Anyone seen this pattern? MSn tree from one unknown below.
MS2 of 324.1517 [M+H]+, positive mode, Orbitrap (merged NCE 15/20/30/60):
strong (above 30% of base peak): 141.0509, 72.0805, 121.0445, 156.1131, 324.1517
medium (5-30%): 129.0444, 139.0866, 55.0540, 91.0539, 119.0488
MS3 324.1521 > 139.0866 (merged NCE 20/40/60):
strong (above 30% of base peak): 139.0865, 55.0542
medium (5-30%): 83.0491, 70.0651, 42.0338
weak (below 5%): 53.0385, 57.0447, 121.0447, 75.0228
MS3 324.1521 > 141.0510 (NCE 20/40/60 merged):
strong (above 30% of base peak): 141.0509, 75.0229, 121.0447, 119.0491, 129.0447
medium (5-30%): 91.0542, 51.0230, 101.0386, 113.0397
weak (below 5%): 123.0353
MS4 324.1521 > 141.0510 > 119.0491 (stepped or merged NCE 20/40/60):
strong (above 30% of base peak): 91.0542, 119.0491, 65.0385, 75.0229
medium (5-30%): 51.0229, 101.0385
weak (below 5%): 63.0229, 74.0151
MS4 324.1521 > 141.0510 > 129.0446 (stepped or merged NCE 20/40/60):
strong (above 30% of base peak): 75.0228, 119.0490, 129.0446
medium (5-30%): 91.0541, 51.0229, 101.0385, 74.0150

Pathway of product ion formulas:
C16H20F2N3O2+ -(C9H9F2NO)-> C7H11N2O+
C16H20F2N3O2+ -(C8H13N3O2)-> C8H7F2+
Q: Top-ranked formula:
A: C16H19F2N3O2
Q: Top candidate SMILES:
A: Cc1noc(C(NC(=O)C(C)c2c(F)cccc2F)C(C)C)n1
